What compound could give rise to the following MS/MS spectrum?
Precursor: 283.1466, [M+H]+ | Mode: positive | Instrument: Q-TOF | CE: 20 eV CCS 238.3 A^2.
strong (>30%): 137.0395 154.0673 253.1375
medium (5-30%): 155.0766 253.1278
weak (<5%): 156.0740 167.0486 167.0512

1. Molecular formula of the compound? C14H19FN2O3
2. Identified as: 1-[(6-fluoro-2,4-dihydro-1,3-benzodioxin-8-yl)methyl]-3-(2-methylpropyl)urea
3. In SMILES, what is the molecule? CC(C)CNC(=O)NCc1cc(F)cc2c1OCOC2
